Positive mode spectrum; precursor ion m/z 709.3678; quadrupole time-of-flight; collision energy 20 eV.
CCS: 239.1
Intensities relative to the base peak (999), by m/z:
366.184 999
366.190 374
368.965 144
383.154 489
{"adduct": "[2M+Na]+", "formula": "C19H25N3O3"}
